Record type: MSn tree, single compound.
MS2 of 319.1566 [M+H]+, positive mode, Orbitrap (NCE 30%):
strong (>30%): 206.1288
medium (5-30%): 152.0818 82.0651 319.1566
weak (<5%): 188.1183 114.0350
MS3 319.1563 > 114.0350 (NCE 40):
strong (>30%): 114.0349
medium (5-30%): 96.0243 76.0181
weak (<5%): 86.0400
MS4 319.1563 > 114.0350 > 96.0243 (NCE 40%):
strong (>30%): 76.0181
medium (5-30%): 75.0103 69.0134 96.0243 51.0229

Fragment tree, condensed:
C16H20FN4O2+ -(C11H15N3O)-> C5H5FNO+ -(H2O)-> C5H3FN+
{"formula": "C16H19FN4O2", "smiles": "Cc1cc(N2CCC(Oc3ncccc3F)CC2)nc(CO)n1"}
